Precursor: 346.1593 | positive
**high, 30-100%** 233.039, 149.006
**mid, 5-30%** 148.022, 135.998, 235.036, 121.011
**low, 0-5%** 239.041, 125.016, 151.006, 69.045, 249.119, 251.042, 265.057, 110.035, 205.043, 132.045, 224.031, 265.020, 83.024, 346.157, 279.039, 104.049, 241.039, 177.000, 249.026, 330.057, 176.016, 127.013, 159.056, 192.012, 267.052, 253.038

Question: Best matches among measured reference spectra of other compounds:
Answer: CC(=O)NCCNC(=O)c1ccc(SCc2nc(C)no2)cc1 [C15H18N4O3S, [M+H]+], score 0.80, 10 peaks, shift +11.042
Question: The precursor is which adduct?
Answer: [M+H]+
Question: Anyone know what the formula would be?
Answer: C18H23N3O2S
Question: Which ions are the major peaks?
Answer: 233.039 C11H9N2O2S+; 149.006 C8H5OS+; 148.022 C8H6NS+
Question: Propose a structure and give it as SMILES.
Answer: Cc1noc(CSc2ccc(C(=O)N3CCCC3C(C)C)cc2)n1
Question: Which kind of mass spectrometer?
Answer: Bruker timsTOF Pro 2
Question: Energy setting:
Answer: 40 eV
Question: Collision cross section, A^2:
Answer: 181.4
